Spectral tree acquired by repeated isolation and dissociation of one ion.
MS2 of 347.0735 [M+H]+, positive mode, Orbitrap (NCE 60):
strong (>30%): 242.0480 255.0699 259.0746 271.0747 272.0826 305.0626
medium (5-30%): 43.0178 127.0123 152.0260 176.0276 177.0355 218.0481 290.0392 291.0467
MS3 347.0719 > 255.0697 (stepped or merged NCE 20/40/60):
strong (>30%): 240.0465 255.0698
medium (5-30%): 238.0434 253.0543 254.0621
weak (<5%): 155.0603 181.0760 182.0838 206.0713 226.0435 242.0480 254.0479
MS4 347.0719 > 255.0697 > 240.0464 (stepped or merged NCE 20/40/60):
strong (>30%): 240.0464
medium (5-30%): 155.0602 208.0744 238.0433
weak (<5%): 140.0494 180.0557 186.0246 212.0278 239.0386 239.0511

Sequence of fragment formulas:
C16H16ClN4OS+ -(C3H5ClO)-> C13H11N4S+ -(CH3)-> C12H8N4S+
Formula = C16H15ClN4OS
Smiles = CC(=O)CSc1nnc(C)c2c(C)n(-c3ccccc3Cl)nc12
